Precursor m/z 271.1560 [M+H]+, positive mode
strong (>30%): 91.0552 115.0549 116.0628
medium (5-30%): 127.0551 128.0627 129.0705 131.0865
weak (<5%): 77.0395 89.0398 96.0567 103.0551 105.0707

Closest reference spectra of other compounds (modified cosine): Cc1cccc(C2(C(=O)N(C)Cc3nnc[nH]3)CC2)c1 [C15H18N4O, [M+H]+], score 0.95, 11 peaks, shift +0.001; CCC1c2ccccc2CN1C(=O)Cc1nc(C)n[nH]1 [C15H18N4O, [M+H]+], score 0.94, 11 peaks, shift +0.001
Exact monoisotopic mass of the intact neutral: 270.1481
Suggest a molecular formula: C15H18N4O
Major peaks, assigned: 116.0628 C9H8+; 115.0549 C9H7+; 91.0552 C7H7+
SMILES: c1(C2(C(=O)NC(C)c3nc[nH]n3)CC2)cccc(C)c1
Which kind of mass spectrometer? Bruker timsTOF Pro 2
Energy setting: 60 eV
CCS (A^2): 166.4
